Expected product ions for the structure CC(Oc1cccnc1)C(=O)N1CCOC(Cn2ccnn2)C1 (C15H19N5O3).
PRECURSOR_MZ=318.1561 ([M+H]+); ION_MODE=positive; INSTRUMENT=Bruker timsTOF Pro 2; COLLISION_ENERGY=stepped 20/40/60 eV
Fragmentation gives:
[78.035, 0.14],[94.066, 0.06],[96.045, 0.23],[98.060, 0.03],[100.077, 0.06],[112.076, 0.02],[122.061, 0.30],[126.093, 0.02],[223.120, 0.05],[235.109, 0.06],[290.151, 0.11],[318.156, 1.00].
